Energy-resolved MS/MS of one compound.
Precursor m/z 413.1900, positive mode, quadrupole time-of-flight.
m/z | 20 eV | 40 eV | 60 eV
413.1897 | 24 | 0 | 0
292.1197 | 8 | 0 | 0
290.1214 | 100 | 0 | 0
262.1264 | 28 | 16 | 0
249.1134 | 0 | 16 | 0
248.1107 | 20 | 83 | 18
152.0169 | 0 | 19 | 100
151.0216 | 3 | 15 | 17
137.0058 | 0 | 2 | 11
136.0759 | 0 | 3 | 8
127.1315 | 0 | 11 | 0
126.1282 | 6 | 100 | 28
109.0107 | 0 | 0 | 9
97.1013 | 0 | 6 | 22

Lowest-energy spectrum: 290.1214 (C16H20NO2S+) on top. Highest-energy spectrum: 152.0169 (C7H6NOS+) on top.
1. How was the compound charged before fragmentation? [M+H]+
2. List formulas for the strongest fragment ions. 290.1214 C16H20NO2S+; 262.1264 C15H20NOS+; 248.1107 C14H18NOS+; 152.0169 C7H6NOS+; 151.0216 C8H7OS+; 137.0058 C7H5OS+; 126.1282 C8H16N+; 97.1013 C7H13+
3. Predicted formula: C23H28N2O3S
4. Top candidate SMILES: S(CC(=O)NCC1CCCCC1)c1ccccc1C(=O)Nc1cccc(OC)c1
